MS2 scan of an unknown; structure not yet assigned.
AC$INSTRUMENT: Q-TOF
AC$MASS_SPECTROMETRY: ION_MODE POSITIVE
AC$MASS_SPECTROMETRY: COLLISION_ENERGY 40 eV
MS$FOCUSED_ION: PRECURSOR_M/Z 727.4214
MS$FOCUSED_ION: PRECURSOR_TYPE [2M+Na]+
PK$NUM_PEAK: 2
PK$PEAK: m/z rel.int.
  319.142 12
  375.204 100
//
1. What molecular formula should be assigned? C22H28N2O2
2. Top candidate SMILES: c1(C(=O)NC2(Cc3ccccc3)CC2(C)C)cccn(C(C)(C)C)c1=O
